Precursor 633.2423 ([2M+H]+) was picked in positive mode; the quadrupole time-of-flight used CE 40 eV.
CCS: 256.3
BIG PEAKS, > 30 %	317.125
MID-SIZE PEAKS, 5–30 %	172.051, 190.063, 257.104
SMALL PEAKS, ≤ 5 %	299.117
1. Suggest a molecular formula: C15H16N4O4
2. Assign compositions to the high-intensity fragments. 317.125 C15H17N4O4+, 257.104 C13H13N4O2+, 172.051 C9H6N3O+
3. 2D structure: O=C(O)CC1CN(C(=O)c2cccc(-n3cncn3)c2)CCO1
4. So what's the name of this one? 2-{4-[3-(1H-1,2,4-triazol-1-yl)benzoyl]morpholin-2-yl}acetic acid
